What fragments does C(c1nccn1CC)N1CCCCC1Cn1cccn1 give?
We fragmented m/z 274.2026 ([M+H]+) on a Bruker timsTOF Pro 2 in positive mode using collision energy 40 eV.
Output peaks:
81.045/290,82.065/204,109.077/999,110.097/933,178.134/87
